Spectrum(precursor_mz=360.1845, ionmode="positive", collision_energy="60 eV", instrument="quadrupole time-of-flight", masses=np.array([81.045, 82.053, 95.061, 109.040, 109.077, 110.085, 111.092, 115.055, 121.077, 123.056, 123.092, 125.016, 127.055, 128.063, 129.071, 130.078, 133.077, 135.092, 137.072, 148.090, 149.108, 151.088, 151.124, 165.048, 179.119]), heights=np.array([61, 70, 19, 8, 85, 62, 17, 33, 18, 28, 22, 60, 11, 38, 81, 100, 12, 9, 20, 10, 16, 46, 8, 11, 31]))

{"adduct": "[M+H]+", "formula": "C20H26ClN3O", "groups": "secondary amine; benzene ring; imidazole; aryl chloride", "smiles": "CCn1ccnc1C1OCCCC1NC1CC(c2ccc(Cl)cc2)C1"}
